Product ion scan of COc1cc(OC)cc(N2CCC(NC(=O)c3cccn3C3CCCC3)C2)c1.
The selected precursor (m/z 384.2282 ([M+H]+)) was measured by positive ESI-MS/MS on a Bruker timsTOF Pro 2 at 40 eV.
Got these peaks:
94.029: 69% [C5H4NO+]; 136.113: 3% [C9H14N+]; 162.092: 100% [C10H12NO+]; 206.118: 6% [C12H16NO2+]; 249.124: 4% [C13H17N2O3+]
Collision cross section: 199.7
